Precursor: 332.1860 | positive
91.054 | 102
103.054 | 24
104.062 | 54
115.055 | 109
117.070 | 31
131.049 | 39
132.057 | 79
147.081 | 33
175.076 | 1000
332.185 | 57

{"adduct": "[M+H]+", "neutral_mass": "331.1784", "candidate_formulas": "C19H25NO4 (+1.1 ppm), C9H23F2N7O4 (+2.3 ppm), C12H22F5N5 (-2.5 ppm), C12H22FN7O3 (+5.8 ppm), C16H29NO4S (-9.1 ppm); 28 CHNOPSFCl formulas within 10 ppm", "formula": "C19H25NO4", "fragments": "175.076 C11H11O2+; 115.055 C9H7+; 91.054 C7H7+", "name": "3-cyclopropyl-N-[(1R,3R)-3-hydroxy-7-oxaspiro[3.5]nonan-1-yl]-4-methoxybenzamide", "smiles": "C12(CCOCC1)C(O)CC2NC(=O)c1ccc(OC)c(C2CC2)c1", "instrument": "Bruker timsTOF Pro 2", "collision_energy": "stepped 20/40/60 eV", "ccs": "184.5"}
